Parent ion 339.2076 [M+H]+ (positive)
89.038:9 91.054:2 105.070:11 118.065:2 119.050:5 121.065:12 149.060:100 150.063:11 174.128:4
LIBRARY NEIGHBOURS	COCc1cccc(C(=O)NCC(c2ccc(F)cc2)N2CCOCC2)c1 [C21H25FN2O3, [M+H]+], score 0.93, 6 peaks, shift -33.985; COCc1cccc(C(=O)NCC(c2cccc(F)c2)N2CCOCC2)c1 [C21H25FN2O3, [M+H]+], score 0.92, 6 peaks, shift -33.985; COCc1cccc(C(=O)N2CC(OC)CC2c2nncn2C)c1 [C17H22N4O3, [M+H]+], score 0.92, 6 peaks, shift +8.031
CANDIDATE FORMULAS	C21H26N2O2 (+2.6 ppm), C13H30N4O4S (+4.6 ppm), C16H26F4N2O (+6.5 ppm), C16H24F2N6 (-8.1 ppm), C11H30N8S2 (-9.3 ppm); 30 CHNOPSFCl formulas within 10 ppm
FORMULA	C21H26N2O2
FRAGMENTS	149.060 C9H9O2+; 121.065 C8H9O+; 119.050 C8H7O+; 105.070 C8H9+; 89.038 C7H5+
DIAGNOSTIC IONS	91.054 = benzyl/tropylium
SMILES	COCc1cccc(C(=O)NCc2ccccc2CN2CCCC2)c1
INSTRUMENT	Bruker timsTOF Pro 2
COLLISION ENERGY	40 eV
CCS	185.9
